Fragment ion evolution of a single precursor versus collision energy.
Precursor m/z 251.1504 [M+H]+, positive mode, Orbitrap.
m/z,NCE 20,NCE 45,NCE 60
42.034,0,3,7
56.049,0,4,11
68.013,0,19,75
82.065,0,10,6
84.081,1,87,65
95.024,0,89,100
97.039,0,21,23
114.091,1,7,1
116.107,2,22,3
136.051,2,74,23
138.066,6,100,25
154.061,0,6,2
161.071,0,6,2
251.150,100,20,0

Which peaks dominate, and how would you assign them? 138.066 C6H8N3O+, 136.051 C6H6N3O+, 116.107 C6H14NO+, 84.081 C5H10N+, 68.013 C3H2NO+, 56.049 C3H6N+
Which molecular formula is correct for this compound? C12H18N4O2
Putative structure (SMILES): COC1CCCN(C(=O)c2cnc(C)nc2N)C1
